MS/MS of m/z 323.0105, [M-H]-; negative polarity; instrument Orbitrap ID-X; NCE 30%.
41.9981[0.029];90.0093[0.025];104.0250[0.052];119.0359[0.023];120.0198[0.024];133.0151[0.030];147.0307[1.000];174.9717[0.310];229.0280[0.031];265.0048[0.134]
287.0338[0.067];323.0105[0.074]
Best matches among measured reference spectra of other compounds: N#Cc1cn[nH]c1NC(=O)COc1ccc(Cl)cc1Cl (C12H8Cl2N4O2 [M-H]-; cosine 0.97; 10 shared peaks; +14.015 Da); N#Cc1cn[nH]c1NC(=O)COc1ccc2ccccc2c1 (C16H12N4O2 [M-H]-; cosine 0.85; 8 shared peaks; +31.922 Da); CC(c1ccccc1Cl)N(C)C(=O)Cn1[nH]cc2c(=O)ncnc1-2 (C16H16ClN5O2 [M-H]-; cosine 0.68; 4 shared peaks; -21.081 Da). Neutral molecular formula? C13H10Cl2N4O2. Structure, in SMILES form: Cc1cc(Cl)cc(Cl)c1OCC(=O)Nc1[nH]ncc1C#N.
